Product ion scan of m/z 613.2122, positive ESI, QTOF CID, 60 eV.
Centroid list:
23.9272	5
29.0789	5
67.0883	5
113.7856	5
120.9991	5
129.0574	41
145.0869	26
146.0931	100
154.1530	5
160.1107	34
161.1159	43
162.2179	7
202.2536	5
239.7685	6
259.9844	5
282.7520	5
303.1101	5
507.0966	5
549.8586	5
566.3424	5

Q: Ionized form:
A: [2M+Na]+
Q: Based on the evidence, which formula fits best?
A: C12H17N5O2S
Q: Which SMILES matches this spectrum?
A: Cc1cccnc1Cn1nnc(C(C)(C)S(C)(=O)=O)n1
